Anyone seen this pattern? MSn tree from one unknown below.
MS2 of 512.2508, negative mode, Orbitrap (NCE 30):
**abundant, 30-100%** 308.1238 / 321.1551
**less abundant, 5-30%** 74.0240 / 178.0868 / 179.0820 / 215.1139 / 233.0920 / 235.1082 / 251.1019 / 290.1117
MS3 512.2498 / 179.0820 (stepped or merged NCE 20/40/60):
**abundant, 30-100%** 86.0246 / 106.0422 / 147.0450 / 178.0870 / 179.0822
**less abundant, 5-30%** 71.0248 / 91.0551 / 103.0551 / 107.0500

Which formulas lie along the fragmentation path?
C26H34N5O6-, minus C17H23N3O4 gives C9H11N2O2-
{"adduct": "[M-H]-", "formula": "C26H35N5O6", "class": "Amino acids, peptides, and analogues", "smiles": "CC(NC(=O)C(N)Cc1ccc(O)cc1)C(=O)NCC(=O)N(C)C(Cc1ccccc1)C(=O)NCCO", "name": "DAMGO"}
